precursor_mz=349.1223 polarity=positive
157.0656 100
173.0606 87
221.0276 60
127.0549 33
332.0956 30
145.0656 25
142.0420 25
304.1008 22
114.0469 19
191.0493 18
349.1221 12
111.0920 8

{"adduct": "[M+H]+", "formula": "C17H20N2O4S", "fragments": "221.0276 C11H9O3S+; 157.0656 C11H9O+; 127.0549 C10H7+", "smiles": "COc1ccc(S(=O)(=O)N2CCC(C(N)=O)CC2)c2ccccc12", "instrument": "Bruker timsTOF Pro 2", "collision_energy": "20/40/60 eV combined", "ccs": "174.8"}
